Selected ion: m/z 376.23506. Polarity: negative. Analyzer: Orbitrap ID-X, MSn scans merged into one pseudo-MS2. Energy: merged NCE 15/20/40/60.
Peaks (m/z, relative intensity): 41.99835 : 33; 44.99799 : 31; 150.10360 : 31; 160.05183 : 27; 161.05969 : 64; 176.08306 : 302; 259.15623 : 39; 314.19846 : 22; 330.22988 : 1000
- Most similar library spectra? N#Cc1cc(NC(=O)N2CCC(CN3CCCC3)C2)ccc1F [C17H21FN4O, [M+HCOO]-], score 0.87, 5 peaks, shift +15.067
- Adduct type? [M+HCOO]-
- Chemical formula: C18H29N5O
- Name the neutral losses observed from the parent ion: CH2O2 (formic acid from the adduct) to 330.22988
- What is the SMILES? CC(C)(C)c1ncc(NC(=O)N2CCCC(N3CCCC3)C2)cn1
